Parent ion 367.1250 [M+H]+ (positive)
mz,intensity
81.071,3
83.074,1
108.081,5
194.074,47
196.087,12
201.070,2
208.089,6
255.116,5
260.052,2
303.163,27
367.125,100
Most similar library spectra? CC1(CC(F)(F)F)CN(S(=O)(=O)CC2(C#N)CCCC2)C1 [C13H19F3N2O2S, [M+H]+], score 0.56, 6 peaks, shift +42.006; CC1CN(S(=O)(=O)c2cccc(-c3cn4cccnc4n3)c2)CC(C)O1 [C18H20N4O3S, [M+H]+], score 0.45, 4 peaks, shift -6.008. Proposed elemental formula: C18H23ClN2O2S. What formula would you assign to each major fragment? 255.116 C12H19N2O2S+; 196.087 C11H15ClN+; 194.074 C11H13ClN+; 108.081 C7H10N+. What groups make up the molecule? nitrile, sulfonamide, benzene ring, piperidine, aryl chloride. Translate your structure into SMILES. N#CC1(CS(=O)(=O)N2CCC(c3ccc(Cl)cc3)CC2)CCCC1. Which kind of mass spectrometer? Bruker timsTOF Pro 2. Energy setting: 20 eV. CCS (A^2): 202.9.
